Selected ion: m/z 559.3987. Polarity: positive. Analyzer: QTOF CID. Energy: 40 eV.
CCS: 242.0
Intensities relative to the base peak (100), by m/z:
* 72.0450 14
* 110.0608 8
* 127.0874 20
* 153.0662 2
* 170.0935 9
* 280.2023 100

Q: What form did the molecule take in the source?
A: [2M+H]+
Q: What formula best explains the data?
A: C15H25N3O2
Q: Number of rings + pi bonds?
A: 5
Q: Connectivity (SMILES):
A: CCc1cc(CNC(=O)NC(C)C2CCCCC2)on1
Q: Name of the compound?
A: 1-(1-cyclohexylethyl)-3-[(3-ethyl-1,2-oxazol-5-yl)methyl]urea
